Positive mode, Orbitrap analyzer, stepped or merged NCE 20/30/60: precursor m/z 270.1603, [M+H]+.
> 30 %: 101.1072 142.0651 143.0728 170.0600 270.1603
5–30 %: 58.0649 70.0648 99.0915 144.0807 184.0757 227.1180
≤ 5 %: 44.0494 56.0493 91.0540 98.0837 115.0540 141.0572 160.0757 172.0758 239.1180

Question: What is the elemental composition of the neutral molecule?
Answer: C16H19N3O
Question: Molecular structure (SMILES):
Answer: CN1CCN(C(=O)Cc2cccc3ncccc23)CC1
